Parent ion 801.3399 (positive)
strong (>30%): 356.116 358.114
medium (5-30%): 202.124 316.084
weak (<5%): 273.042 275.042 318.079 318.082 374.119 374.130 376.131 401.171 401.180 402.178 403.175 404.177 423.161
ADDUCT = [2M+H]+
NEUTRAL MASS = 400.1666
FORMULA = C21H25ClN4O2
FRAGMENTS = 356.116 C19H19ClN3O2+; 316.084 C16H15ClN3O2+; 202.124 C13H16NO+
RDBE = 11
NAME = 5-chloro-N,N-dimethyl-6-({[4-(piperidine-1-carbonyl)phenyl]methyl}amino)pyridine-3-carboxamide
SMILES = CN(C)C(=O)c1cnc(NCc2ccc(C(=O)N3CCCCC3)cc2)c(Cl)c1
INSTRUMENT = Bruker timsTOF Pro 2
COLLISION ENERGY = 60 eV
CCS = 280.2
